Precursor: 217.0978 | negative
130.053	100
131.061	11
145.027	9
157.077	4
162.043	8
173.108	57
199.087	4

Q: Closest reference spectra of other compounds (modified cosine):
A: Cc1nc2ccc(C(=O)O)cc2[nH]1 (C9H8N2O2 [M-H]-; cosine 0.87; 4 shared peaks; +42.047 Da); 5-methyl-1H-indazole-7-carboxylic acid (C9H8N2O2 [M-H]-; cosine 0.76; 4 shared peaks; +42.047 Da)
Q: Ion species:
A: [M-H]-
Q: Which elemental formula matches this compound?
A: C12H14N2O2
Q: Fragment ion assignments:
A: 199.087 C12H11N2O-; 173.108 C11H13N2-; 157.077 C10H9N2-; 131.061 C8H7N2-; 130.053 C8H6N2-
Q: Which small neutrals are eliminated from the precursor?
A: H2O (water) to 199.087, CO2 (carbon dioxide) to 173.108
Q: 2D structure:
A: CC(C)(Cc1nc2ccccc2[nH]1)C(=O)O
Q: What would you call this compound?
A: 3-(1H-1,3-benzodiazol-2-yl)-2,2-dimethylpropanoic acid
Q: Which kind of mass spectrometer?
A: Orbitrap ID-X
Q: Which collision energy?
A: 45% (normalized)
